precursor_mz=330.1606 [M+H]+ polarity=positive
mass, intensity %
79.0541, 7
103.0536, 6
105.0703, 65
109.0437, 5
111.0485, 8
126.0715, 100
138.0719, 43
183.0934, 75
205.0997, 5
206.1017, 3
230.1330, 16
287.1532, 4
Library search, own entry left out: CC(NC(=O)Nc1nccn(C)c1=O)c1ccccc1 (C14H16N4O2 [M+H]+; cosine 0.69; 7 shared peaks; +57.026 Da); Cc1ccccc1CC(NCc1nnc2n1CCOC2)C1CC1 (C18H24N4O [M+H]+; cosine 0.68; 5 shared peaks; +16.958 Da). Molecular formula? C18H20FN3O2. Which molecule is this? N-(5-fluoro-2-methylphenyl)-2-({[(4-methylphenyl)methyl]carbamoyl}amino)acetamide. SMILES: N(C(=O)CNC(=O)NCc1ccc(C)cc1)c1cc(F)ccc1C. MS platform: Bruker timsTOF Pro 2. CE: stepped 20/40/60 eV. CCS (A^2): 249.6.
